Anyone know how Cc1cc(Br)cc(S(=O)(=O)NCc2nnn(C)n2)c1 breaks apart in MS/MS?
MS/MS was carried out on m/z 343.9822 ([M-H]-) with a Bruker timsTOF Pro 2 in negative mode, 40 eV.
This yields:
strong (>30%): 272.933
medium (5-30%): 78.920 [Br-] 208.971
weak (<5%): 128.036 129.050
